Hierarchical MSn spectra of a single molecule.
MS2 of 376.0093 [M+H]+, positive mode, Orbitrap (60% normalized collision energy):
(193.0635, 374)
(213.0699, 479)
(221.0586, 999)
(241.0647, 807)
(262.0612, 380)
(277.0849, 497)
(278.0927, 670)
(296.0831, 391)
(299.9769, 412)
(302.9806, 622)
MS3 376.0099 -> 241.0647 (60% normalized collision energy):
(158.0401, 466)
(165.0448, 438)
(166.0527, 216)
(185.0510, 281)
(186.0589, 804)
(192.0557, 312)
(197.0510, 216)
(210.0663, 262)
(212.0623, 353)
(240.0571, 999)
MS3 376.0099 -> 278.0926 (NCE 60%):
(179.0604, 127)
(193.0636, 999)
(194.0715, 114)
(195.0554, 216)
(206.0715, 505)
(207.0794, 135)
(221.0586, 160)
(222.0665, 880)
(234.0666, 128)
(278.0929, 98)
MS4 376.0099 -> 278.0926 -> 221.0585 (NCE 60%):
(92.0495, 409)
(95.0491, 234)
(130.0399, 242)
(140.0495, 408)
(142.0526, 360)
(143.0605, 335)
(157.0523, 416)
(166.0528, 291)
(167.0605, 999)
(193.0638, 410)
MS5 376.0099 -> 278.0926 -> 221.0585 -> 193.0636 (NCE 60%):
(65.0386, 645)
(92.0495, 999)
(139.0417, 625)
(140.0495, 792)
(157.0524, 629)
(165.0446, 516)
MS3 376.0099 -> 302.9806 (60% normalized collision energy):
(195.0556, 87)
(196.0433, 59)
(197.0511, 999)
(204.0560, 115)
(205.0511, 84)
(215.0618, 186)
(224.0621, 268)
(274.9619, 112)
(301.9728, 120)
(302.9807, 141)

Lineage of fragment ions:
C16H12BrFN3O2+ -(C3H4BrO)-> C13H8FN3O+
C16H12BrFN3O2+ -(BrF)-> C16H12N3O2+
{"formula": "C16H11BrFN3O2", "smiles": "C1COc2cc3c(Nc4cccc(Br)c4F)ncnc3cc2O1"}
